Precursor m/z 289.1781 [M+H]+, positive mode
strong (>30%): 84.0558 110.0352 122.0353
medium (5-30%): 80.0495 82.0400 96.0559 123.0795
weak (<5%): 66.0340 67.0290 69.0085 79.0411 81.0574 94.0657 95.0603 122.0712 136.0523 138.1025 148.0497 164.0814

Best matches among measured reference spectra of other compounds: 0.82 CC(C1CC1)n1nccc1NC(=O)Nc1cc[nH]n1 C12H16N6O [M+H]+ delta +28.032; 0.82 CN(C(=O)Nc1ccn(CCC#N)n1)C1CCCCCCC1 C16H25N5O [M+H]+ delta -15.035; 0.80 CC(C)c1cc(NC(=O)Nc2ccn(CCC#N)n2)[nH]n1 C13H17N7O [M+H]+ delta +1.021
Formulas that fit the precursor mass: C13H24F4O2 (-1.5 ppm), C16H23F3O (+2.5 ppm), C14H20N6O (+3.3 ppm), C16H26F2S (-5.2 ppm); 15 CHNOPSFCl formulas within 10 ppm
What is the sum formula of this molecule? C14H20N6O
Please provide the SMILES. CC1CC1c1cc(NC(=O)Nc2ccn(C(C)C)n2)[nH]n1
Instrument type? Bruker timsTOF Pro 2
Energy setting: 60 eV
Collision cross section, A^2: 174.7
